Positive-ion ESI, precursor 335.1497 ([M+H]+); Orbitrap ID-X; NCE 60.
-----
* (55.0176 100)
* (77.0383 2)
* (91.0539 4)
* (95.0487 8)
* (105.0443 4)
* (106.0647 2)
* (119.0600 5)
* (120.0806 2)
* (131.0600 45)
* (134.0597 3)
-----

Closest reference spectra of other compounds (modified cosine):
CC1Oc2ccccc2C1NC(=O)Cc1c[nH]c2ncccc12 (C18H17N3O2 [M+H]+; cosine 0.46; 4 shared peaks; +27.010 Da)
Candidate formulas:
C19H26OS2 (-0.3 ppm), C11H22N6O4S (+0.3 ppm), C10H24ClFN4O5 (+1.5 ppm), C19H18N4O2 (-1.7 ppm), C11H20ClFN8O (-2.5 ppm); 28 CHNOPSFCl formulas within 5 ppm
Q: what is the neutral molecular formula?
C19H18N4O2
Functional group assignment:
urea; benzene ring
Structural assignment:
Cc1ccccc1NC(=O)N1CC(c2nc(-c3ccccc3)no2)C1
